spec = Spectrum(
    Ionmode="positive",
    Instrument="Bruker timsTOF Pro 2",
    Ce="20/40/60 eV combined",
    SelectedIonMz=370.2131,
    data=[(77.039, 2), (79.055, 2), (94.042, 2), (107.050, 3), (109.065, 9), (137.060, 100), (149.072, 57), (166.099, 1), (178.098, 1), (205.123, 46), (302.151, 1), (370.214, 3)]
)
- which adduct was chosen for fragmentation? [M+H]+
- Annotated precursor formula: C21H28N3O3+
- Which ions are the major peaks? 205.123 C13H17O2+, 149.072 C8H9N2O+, 137.060 C8H9O2+
- Which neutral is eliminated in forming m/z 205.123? C8H11N3O
- Which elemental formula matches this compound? C21H27N3O3
- Degree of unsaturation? 10
- Substructure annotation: amide, methoxy, benzene ring, pyrazole
- SMILES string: COc1ccc(CNC(=O)c2cnn3c2CCCC3)c(OC2CCCC2)c1
